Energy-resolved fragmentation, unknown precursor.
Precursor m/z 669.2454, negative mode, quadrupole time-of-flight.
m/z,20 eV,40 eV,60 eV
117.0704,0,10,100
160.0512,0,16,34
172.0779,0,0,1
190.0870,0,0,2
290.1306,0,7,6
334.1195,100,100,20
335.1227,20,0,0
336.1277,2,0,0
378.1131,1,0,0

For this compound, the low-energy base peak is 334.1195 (C19H16N3O3-) and the high-energy base peak is 117.0704 (C9H9-).
1. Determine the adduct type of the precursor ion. [2M-H]-
2. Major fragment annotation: 334.1195 C19H16N3O3-; 160.0512 C8H6N3O-; 117.0704 C9H9-
3. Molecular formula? C19H17N3O3
4. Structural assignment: O=C(O)C1CN(C(=O)c2cnn3ccccc23)CC1c1ccccc1
